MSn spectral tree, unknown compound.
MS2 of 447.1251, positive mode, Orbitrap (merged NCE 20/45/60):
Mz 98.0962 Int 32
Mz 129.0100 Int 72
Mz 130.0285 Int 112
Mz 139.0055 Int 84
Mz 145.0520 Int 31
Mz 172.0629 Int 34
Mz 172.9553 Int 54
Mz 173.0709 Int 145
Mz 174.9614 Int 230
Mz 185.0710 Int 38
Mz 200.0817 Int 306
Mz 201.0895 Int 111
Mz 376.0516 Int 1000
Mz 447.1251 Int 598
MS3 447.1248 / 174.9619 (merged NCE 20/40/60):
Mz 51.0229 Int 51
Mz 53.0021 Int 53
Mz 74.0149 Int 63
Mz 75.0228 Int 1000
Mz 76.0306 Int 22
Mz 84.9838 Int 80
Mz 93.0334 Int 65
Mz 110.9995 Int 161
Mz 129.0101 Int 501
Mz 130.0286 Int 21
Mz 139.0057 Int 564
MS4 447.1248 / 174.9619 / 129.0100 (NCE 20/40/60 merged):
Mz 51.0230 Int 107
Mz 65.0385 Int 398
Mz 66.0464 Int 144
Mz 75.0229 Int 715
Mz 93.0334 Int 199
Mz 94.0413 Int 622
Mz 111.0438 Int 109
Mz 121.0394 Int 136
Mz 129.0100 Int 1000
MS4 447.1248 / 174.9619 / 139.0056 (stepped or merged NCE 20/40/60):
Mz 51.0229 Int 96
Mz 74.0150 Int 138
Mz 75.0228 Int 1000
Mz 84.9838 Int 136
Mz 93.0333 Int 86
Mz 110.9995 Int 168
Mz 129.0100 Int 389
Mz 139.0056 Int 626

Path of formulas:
C21H24ClN4O3S+, minus C15H20N4O gives C6H4ClO2S+
adduct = [M+H]+
formula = C21H23ClN4O3S
smiles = S(=O)(=O)(NCc1nn(CCN2CCCC2)c(=O)c2ccccc12)c1cccc(Cl)c1
